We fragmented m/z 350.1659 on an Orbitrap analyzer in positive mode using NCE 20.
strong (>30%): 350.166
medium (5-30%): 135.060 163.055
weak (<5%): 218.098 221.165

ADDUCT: [M+H]+
FORMULA: C21H20FN3O
SMILES: Cc1nc2ccccc2n1C1CN(C(=O)C2(c3ccc(F)cc3)CC2)C1
